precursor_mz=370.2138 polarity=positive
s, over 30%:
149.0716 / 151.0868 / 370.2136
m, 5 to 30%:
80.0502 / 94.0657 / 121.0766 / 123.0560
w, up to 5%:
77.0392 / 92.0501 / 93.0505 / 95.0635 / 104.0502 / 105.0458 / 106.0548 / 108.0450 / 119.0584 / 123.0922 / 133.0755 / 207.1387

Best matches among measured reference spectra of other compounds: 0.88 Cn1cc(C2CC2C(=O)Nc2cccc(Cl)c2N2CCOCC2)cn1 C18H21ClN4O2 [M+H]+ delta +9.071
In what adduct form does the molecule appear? [M+H]+
MolecularFormula: C21H27N3O3
Assign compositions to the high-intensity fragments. 151.0868 C8H11N2O+; 149.0716 C8H9N2O+; 121.0766 C7H9N2+
Detected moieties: amide; benzene ring; pyrazole
Give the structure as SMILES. CCOc1cc2c(cc1OCC)CN(C(=O)c1cn(C)nc1C1CC1)CC2
Which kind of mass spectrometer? Bruker timsTOF Pro 2
Energy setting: 20/40/60 eV combined
CCS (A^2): 199.7
